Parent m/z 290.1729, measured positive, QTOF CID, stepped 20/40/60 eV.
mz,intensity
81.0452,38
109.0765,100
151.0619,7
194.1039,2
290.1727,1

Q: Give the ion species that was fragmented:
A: [M+H]+
Q: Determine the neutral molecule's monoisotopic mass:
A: 289.1651
Q: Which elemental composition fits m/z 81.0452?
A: C4H5N2+
Q: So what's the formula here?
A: C13H19N7O
Q: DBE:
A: 8
Q: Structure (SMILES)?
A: CCn1cc(CN(C)C(=O)c2nc3n(n2)CCCN3)cn1
Q: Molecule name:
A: N-[(1-ethyl-1H-pyrazol-4-yl)methyl]-N-methyl-4H,5H,6H,7H-[1,2,4]triazolo[1,5-a]pyrimidine-2-carboxamide
